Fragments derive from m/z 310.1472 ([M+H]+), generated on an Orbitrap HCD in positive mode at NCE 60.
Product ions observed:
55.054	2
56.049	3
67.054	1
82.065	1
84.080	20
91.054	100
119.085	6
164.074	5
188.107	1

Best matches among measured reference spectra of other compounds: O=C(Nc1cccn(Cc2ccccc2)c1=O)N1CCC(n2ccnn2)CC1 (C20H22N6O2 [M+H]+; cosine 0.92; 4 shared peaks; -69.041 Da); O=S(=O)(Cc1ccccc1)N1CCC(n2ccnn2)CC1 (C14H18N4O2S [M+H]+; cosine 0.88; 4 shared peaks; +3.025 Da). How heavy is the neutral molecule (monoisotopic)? 309.1399. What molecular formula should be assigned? C16H23NO3S. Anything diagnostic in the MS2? 91.054 = benzyl/tropylium; 84.080 = tetrahydropyridinium (piperidine type). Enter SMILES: CCC(C(=O)N1CCC(S(C)(=O)=O)CC1)c1ccccc1.
